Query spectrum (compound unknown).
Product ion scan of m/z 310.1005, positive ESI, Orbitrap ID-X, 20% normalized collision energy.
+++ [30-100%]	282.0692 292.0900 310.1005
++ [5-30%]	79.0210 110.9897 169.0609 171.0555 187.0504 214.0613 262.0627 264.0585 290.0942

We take [M+H]+, so the intact neutral weighs 310.1005 - 1.0073 = 309.0932 Da.
There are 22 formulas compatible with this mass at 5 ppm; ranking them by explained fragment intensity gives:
C14H13F2N3O3 +2.3 ppm, 93%
C11H17ClF5NO +4.3 ppm, 81%
C6H15ClF3N7O2 +1.4 ppm, 73%
With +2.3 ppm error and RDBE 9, C14H13F2N3O3 fits the fragments better than the alternatives.
Formulas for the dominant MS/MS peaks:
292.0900 C14H12F2N3O2+, loss of water (H2O)
290.0942 C14H13FN3O3+, loss of hydrogen fluoride (FH)
282.0692 C12H10F2N3O3+, loss of ethylene (C2H4)
264.0585 C12H8F2N3O2+, loss of ethanol (C2H6O)
262.0627 C12H9FN3O3+, loss of C2H5F
214.0613 C11H8N3O2+, loss of C3H6F2O
Solution: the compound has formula C14H13F2N3O3 and SMILES CCOc1cc(C(=O)Nc2cccc(OC(F)F)c2)ncn1.
